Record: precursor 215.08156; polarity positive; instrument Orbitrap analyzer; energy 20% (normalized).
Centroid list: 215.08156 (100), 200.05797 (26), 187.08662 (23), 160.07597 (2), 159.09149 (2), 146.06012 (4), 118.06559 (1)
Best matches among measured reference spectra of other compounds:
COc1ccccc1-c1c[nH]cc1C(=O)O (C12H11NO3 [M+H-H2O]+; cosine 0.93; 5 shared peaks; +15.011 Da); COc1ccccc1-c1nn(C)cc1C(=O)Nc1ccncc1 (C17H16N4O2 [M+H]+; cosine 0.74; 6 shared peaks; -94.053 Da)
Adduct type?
[M+H-H2O]+
What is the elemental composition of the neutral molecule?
C12H12N2O3
Annotate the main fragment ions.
200.05797 C11H8N2O2+; 187.08662 C11H11N2O+
Molecular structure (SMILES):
COc1ccccc1-c1nn(C)cc1C(=O)O
